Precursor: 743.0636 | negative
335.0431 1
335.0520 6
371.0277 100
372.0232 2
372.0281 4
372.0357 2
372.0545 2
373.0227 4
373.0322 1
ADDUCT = [2M-H]-
FORMULA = C15H14ClFN2O4S
INSTRUMENT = Bruker timsTOF Pro 2
COLLISION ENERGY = 40 eV
CCS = 244.7
